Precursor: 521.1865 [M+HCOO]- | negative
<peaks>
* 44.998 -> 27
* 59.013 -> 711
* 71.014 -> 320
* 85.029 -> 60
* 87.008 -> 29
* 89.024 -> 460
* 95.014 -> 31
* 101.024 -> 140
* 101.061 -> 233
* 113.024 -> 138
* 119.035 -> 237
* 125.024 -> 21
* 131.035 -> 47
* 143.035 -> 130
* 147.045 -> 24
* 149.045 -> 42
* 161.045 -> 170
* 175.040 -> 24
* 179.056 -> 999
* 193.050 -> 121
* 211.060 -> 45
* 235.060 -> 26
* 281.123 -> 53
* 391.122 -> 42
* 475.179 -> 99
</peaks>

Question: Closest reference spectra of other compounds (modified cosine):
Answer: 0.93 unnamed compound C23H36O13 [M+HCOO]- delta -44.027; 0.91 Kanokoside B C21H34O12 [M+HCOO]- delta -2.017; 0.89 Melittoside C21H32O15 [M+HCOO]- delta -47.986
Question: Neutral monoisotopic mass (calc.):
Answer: 476.1894
Question: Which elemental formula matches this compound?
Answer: C21H32O12
Question: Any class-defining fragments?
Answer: 113.024 = hexuronic-acid or hexose ring fragment; 59.013 = acetate or sugar cross-ring ion
Question: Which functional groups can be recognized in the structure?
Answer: ester; alcohol; glycoside; epoxide
Question: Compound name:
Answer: Kanokoside A
Question: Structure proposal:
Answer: OC1C(OCC2=COC(OC(=O)CC(C)C)C3C2C2OC2C3(O)CO)OC(CO)C(O)C1O
Question: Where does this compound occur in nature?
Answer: Valeriana officinalis, Valeriana fauriei
Question: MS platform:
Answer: Orbitrap ID-X
Question: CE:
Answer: stepped or merged NCE 15/20/60
